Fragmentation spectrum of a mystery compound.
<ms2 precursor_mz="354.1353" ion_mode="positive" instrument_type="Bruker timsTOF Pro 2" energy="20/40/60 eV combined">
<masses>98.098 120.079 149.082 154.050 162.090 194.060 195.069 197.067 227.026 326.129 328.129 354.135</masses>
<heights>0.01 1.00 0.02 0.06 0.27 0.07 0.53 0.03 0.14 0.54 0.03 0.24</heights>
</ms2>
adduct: [M+Na]+
formula: C16H21N5OS
smiles: Cc1cccc(-n2nnnc2SCC(=O)N2CCC(C)CC2)c1
